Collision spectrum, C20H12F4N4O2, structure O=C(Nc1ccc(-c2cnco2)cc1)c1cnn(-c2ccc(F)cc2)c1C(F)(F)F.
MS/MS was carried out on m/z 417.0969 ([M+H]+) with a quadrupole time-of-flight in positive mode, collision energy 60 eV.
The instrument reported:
ProductMz:
134.0405 148.0210 187.0308 202.0280 209.0326 229.0389 237.0276 257.0338
RA:
13.0 12.3 11.9 24.5 20.1 24.7 34.5 100.0
